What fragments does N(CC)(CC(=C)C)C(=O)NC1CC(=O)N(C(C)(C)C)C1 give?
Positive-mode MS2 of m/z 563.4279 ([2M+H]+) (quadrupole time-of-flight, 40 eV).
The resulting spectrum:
s (> 30 %): m/z 226.1540, 282.2179
m (5–30 %): m/z 100.1119 [C6H14N+], 126.0904, 140.1091 [C8H14NO+], 143.1183 [C7H15N2O+], 157.1329
w (≤ 5 %): m/z 84.0448 [C4H6NO+], 206.0947
Ion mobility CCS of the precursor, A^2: 243.1
